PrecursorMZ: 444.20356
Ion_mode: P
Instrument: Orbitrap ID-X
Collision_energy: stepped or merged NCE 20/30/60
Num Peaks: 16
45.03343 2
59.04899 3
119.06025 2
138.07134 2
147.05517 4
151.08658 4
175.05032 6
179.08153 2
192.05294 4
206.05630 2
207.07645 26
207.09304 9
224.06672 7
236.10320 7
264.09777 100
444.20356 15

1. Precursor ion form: [M+H]+
2. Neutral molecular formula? C22H26FN5O4
3. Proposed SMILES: COCCn1c(C(=O)N2CCN(c3ccccc3F)CC2)cc2c(=O)n(C)c(=O)n(C)c21
